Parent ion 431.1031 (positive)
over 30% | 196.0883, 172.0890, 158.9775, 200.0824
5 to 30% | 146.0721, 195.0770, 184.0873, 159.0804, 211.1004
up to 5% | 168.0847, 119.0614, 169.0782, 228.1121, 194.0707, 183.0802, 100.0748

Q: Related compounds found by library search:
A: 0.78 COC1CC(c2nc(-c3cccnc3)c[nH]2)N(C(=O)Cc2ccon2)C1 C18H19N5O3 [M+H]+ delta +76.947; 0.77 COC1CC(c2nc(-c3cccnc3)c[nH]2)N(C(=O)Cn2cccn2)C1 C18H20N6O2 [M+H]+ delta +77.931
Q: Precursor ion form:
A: [M+H]+
Q: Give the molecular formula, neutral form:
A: C21H20Cl2N4O2
Q: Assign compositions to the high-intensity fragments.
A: 200.0824 C11H10N3O+, 196.0883 C11H15ClN+, 184.0873 C11H10N3+, 158.9775 C7H5Cl2+, 146.0721 C8H8N3+
Q: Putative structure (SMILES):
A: COC1CC(c2nc(-c3cccnc3)c[nH]2)N(C(=O)Cc2ccc(Cl)cc2Cl)C1
Q: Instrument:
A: Bruker timsTOF Pro 2
Q: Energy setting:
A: 60 eV
Q: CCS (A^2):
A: 202.3
